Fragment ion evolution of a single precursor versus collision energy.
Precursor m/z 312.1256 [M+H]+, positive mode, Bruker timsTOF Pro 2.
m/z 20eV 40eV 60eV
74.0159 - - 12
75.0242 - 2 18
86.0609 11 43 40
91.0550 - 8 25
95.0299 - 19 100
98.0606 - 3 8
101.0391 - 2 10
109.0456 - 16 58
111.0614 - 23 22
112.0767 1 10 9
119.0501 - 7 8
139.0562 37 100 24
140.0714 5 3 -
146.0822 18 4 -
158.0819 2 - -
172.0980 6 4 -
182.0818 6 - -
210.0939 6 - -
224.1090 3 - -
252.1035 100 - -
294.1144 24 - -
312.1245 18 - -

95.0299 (C6H4F+) becomes the base peak at high energy, while 252.1035 (C13H15FNO3+) holds that role at low energy.
Top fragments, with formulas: 294.1144 C15H17FNO4+, 252.1035 C13H15FNO3+, 146.0822 C6H12NO3+, 139.0562 C8H8FO+, 111.0614 C7H8F+, 109.0456 C7H6F+, 95.0299 C6H4F+, 86.0609 C4H8NO+
Formula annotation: C15H18FNO5
Top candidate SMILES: CC(Oc1cccc(F)c1)C(=O)N1CCOCC1CC(=O)O
